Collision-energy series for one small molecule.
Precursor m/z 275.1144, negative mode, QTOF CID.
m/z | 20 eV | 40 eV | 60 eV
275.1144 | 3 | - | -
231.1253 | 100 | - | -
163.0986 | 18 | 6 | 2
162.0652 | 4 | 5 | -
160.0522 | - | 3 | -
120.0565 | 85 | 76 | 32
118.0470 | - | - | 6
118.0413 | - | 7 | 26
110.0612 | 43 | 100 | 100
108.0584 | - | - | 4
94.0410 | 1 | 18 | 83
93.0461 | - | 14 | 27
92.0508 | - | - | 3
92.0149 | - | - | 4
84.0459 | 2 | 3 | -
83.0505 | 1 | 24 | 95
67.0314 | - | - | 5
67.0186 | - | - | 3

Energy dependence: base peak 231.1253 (C12H15N4O-) at low CE -> 110.0612 (C6H8NO-) at high CE.
1. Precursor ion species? [M-H]-
2. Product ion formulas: 231.1253 C12H15N4O-; 163.0986 C8H11N4-; 120.0565 C6H6N3-; 118.0413 C6H4N3-; 110.0612 C6H8NO-; 94.0410 C4H4N3-; 93.0461 C5H5N2-; 83.0505 C5H7O-
3. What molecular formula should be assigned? C13H16N4O3
4. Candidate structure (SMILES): O=C(O)C1(C(=O)N2CCN(c3cccnn3)CC2)CC1
